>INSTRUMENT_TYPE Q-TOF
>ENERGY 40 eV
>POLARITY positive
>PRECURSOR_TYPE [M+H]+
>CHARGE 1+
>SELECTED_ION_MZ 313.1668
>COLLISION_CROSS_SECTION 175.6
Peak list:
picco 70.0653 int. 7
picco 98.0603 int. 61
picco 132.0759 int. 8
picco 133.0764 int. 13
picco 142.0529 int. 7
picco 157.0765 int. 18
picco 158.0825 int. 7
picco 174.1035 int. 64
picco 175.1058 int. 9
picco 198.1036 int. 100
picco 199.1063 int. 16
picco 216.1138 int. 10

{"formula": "C17H20N4O2", "fragments": "216.1138 C12H14N3O+; 198.1036 C12H12N3+; 174.1035 C10H12N3+; 157.0765 C10H9N2+; 142.0529 C9H6N2+; 98.0603 C5H8NO+; 70.0653 C4H8N+", "groups": "amide; lactam; benzene ring; pyrazole", "smiles": "Cc1ccc(-n2ccc(NC(=O)CC3CCCC(=O)N3)n2)cc1"}
